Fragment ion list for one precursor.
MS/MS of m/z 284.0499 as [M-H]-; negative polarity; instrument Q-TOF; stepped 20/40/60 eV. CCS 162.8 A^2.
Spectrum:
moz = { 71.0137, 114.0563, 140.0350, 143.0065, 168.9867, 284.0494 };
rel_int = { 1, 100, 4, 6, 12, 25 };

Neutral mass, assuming [M-H]-: 284.0499 + 1.0073 = 285.0572 Da.
Mass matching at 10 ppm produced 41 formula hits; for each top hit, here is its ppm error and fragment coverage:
C8H10F3N3O5 -0.3 ppm, 100%
C13H13ClFNO3 +1.3 ppm, 100%
C15H12NO3P +6.0 ppm, 100%
Both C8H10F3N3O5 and C13H13ClFNO3 rationalize the MS/MS pattern to the same extent, and the correct formula is C13H13ClFNO3 (+1.3 ppm, RDBE 7).
Fragment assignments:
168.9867 C8H3ClFO-, loss of C5H9NO2
143.0065 C7H5ClF-, loss of C6H7NO3
140.0350 C6H6NO3-, loss of C7H6ClF
114.0563 C5H8NO2-, loss of C8H4ClFO
Substructures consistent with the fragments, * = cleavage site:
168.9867 *C(=O)Cc1ccc(F)cc1Cl
143.0065 *Cc1ccc(F)cc1Cl
140.0350 *C(=O)NC1CC(C(=O)O)C1
114.0563 *NC1CC(C(=O)O)C1
Top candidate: (1s,3s)-3-[2-(2-chloro-4-fluorophenyl)acetamido]cyclobutane-1-carboxylic acid, C13H13ClFNO3, SMILES O=C(Cc1ccc(F)cc1Cl)NC1CC(C(=O)O)C1
